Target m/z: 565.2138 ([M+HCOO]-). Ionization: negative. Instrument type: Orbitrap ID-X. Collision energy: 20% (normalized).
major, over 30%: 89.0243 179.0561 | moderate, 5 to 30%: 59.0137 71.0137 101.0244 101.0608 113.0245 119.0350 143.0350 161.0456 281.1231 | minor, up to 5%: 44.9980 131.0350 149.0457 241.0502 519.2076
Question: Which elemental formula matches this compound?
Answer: C23H36O13
Question: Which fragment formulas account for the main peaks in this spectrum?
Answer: 179.0561 C6H11O6-; 161.0456 C6H9O5-; 143.0350 C6H7O4-; 119.0350 C4H7O4-; 113.0245 C5H5O3-; 101.0244 C4H5O3-; 89.0243 C3H5O3-; 59.0137 C2H3O2-
Question: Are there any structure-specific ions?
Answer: 113.0245 = hexuronic-acid or hexose ring fragment; 59.0137 = acetate or sugar cross-ring ion
Question: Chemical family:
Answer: Terpene glycosides
Question: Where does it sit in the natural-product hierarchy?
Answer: Terpenoids > Monoterpenoids > Iridoids monoterpenoids
Question: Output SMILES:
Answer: CC(=O)OCC1(O)C(O)CC2C(COC3OC(CO)C(O)C(O)C3O)=COC(OC(=O)CC(C)C)C21
Question: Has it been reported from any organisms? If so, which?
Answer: Viburnum suspensum
